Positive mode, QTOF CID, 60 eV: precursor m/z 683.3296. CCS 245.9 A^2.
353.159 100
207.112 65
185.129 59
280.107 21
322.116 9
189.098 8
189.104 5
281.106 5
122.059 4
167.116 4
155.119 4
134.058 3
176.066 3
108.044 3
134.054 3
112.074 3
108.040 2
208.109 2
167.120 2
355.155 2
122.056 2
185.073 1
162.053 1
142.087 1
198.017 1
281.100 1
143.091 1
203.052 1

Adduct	[2M+Na]+
Formula	C17H22N4O3
Fragments	353.159 C17H22N4NaO3+; 322.116 C16H17N3NaO3+; 280.107 C14H15N3NaO2+; 185.129 C9H17N2O2+; 122.059 C5H9NNaO+
Smiles	CNC(=O)CC1(O)CCCN(Cc2nc(-c3ccccc3)no2)C1
Name	2-{3-hydroxy-1-[(3-phenyl-1,2,4-oxadiazol-5-yl)methyl]piperidin-3-yl}-N-methylacetamide
